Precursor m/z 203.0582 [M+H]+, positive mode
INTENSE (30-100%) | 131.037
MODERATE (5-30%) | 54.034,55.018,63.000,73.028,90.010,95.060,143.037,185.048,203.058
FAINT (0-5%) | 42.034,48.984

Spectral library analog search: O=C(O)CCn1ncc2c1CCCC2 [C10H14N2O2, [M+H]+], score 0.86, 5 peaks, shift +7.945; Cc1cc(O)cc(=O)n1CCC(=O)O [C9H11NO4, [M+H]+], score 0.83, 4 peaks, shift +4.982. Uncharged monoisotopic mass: 202.0509. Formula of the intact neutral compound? C8H11ClN2O2. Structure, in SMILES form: c1(C)nn(CCC(=O)O)c(C)c1Cl. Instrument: Orbitrap ID-X, MSn scans merged into one pseudo-MS2. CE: stepped or merged NCE 20/30/40/60.
